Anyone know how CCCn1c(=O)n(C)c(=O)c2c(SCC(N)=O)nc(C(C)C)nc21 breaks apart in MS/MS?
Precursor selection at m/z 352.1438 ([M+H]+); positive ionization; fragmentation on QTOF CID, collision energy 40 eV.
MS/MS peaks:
big peaks [above 30% of base peak]:
265.0757 [C11H13N4O2S+] / 307.1226 [C14H19N4O2S+]
mid-size peaks [5-30%]:
251.0597 [C10H11N4O2S+] / 267.0725 / 293.1062 [C13H17N4O2S+]
small peaks [below 5%]:
138.9964 / 166.0073 / 208.0546 / 224.0487 / 235.0652 [C10H11N4OS+] / 309.1217 / 335.1170 [C15H19N4O3S+]
